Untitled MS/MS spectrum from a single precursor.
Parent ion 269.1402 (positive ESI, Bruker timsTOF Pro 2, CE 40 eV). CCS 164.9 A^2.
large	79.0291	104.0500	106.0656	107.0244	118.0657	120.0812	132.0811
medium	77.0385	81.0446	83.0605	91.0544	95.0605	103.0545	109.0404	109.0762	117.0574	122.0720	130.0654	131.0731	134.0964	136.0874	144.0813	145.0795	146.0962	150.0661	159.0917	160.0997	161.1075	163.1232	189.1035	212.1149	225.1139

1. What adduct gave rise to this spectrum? [M+H]+
2. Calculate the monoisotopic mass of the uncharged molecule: 268.1324
3. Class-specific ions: 77.0385 = phenyl
4. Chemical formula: C15H16N4O
5. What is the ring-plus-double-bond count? 10
6. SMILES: o1c(C)nc(C#N)c1N1CCN(c2ccccc2)CC1
